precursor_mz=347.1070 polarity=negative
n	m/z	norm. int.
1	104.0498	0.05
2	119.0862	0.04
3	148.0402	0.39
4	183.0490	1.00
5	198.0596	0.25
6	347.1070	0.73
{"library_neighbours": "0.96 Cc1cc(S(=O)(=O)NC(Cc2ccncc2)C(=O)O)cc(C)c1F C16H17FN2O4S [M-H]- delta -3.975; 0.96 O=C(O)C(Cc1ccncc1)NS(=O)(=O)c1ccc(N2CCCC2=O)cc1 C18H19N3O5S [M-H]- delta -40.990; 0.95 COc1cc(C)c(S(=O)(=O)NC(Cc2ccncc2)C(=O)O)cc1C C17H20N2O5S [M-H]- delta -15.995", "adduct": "[M-H]-", "candidate_formulas": "C17H20N2O4S (-0.3 ppm), C14H18F2N2O6 (+2.8 ppm), C13H13F5N6 (+6.0 ppm), C17H20F4OS (-8.1 ppm), C13H21F4O4P (+8.4 ppm); 92 CHNOPSFCl formulas within 10 ppm", "formula": "C17H20N2O4S", "smiles": "Cc1cc(C)c(S(=O)(=O)NC(Cc2ccncc2)C(=O)O)c(C)c1", "instrument": "Bruker timsTOF Pro 2", "collision_energy": "20 eV", "ccs": "179.8"}
